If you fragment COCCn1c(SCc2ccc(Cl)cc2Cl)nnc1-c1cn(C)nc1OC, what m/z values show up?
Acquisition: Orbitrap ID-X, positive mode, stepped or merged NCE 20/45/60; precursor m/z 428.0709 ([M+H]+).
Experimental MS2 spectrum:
[(59.0488, 6)|(158.9759, 24)|(182.0492, 13)|(192.0335, 8)|(193.0413, 16)|(210.0443, 14)|(211.0520, 64)|(428.0699, 100)]
